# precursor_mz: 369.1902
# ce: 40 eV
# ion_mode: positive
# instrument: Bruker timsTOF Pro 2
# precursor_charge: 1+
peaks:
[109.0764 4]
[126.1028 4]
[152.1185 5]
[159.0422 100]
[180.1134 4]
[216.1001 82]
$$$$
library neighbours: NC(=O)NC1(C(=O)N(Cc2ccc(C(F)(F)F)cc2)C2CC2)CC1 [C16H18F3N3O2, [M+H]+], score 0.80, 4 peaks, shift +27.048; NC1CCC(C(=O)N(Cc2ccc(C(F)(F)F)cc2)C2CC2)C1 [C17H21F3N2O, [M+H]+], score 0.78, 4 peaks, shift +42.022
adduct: [M+H]+
formula: C18H23F3N4O
fragments: 216.1001 C11H13F3N+, 159.0422 C8H6F3+, 152.1185 C8H14N3+
smiles: Cc1nn(C)c(C)c1NC(=O)C(C)N(C)Cc1ccc(C(F)(F)F)cc1
